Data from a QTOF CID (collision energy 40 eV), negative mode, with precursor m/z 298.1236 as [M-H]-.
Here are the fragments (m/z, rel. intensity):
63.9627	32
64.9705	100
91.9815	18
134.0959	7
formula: C13H21N3O3S
fragments: 91.9815 CH2NO2S-; 64.9705 HO2S-; 63.9627 O2S-
name: 2-[(dimethylsulfamoyl)amino]-N-(2,4,6-trimethylphenyl)acetamide
smiles: Cc1cc(C)c(NC(=O)CNS(=O)(=O)N(C)C)c(C)c1
